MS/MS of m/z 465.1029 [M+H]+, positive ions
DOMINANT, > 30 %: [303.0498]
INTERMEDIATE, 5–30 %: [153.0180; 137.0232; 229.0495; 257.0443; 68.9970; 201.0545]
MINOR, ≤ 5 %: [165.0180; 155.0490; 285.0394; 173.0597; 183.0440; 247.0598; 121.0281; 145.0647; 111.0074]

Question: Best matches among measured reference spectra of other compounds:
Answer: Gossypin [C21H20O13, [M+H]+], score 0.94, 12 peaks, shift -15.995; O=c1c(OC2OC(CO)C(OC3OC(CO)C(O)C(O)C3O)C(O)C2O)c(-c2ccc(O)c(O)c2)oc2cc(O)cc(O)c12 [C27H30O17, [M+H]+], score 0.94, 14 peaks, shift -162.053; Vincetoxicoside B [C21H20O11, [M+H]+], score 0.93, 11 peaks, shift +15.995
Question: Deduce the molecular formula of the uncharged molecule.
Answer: C21H20O12
Question: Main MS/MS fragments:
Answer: 303.0498 C15H11O7+, 257.0443 C14H9O5+, 153.0180 C7H5O4+
Question: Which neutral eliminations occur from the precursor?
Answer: C6H10O5 (an anhydrohexose) to 303.0498
Question: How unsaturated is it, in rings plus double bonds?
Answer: 12
Question: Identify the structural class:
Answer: Phenylpropanoids and polyketides / Flavonoids
Question: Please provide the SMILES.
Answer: O=c1c(O)c(-c2ccc(O)c(O)c2)oc2cc(OC3OC(CO)C(O)C(O)C3O)cc(O)c12
Question: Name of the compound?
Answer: Quercimeritrin
Question: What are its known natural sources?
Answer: Salix purpurea, Salix pentandroides, Salix caprea and 38 more
Question: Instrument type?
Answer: Orbitrap ID-X, MSn scans merged into one pseudo-MS2
Question: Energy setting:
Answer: stepped or merged NCE 20/30/40/60
